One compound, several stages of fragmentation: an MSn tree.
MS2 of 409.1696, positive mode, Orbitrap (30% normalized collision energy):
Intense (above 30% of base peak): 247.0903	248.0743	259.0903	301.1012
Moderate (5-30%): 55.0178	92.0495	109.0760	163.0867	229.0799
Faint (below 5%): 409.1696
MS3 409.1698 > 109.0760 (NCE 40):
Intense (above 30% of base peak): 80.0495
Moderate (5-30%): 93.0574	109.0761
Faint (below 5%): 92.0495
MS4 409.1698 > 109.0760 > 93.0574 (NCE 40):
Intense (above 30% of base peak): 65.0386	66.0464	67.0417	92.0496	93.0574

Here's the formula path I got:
C22H25N4O2S+ -(C16H16N2O2S)-> C6H9N2+ -(H2N)-> C6H7N+
ADDUCT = [M+H]+
FORMULA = C22H24N4O2S
SMILES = CC(C)c1ccc(-c2nc(C(=O)NCCC(=O)NCc3cccnc3)cs2)cc1
